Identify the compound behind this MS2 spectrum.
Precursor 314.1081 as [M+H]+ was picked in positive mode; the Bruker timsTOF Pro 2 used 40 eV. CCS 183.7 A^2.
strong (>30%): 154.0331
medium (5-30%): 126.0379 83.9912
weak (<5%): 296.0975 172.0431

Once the [M+H]+ adduct is accounted for, M = 314.1081 - 1.0073 = 313.1008 Da.
Accurate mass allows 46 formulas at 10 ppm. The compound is C15H15N5OS (+3.5 ppm, 11 rings plus double bonds).
Fragment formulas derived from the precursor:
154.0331 C7H8NOS+, loss of C8H8N4
126.0379 C6H8NS+, loss of C9H8N4O
83.9912 C3H2NS+, loss of C12H14N4O
Annotated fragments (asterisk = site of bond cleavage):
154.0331 *C(=O)c1csc(C(C)C)n1
126.0379 *c1csc(C(C)C)n1
83.9912 *c1csc(*)n1
The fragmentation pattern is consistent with CC(C)c1nc(C(=O)Nc2cccc(-c3nnc[nH]3)c2)cs1, formula C15H15N5OS.
